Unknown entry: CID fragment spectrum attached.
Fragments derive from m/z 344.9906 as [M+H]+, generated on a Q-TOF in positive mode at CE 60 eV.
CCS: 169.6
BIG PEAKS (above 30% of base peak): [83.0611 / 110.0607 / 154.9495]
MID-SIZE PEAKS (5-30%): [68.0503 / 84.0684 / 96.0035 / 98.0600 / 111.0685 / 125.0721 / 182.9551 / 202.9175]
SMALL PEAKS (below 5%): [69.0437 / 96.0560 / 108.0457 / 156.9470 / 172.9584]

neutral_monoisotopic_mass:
343.9830
Formula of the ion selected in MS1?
C12H14BrN2O3S+
Assign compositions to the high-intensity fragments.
202.9175 C6H4BrOS+; 154.9495 C6H4Br+; 125.0721 C6H9N2O+; 110.0607 C6H8NO+; 98.0600 C5H8NO+; 96.0035 C5H4S+; 84.0684 C4H8N2+; 83.0611 C4H7N2+
Q: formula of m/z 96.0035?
C5H4S+
Assign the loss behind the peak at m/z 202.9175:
C6H10N2O2
Top-ranked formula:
C12H13BrN2O3S
Double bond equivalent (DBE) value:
7
Groups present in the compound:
sulfonamide, benzene ring, aryl bromide
Candidate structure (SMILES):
Cc1nc(C)c(CNS(=O)(=O)c2ccc(Br)cc2)o1
